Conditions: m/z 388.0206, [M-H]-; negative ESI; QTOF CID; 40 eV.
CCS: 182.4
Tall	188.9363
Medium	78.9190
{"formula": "C15H17BrFNO5", "fragments": "188.9363 C6H3BrFO-, 78.9190 Br-", "smiles": "O=C(O)CN(C(=O)COc1ccc(Br)cc1F)C1CCOCC1"}
